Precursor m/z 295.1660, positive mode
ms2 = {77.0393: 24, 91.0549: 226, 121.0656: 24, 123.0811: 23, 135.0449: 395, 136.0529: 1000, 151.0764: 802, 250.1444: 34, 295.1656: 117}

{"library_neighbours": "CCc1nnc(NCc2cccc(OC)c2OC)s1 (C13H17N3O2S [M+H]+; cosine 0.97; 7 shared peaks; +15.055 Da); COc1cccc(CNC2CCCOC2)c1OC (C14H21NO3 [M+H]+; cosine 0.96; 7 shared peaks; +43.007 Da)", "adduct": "[M+H]+", "formula": "C15H22N2O4", "fragments": "151.0764 C9H11O2+; 136.0529 C8H8O2+; 135.0449 C8H7O2+", "smiles": "c1(CN2CCOC(C)C2C(N)=O)cccc(OC)c1OC", "instrument": "Bruker timsTOF Pro 2", "collision_energy": "stepped 20/40/60 eV", "ccs": "163.7"}
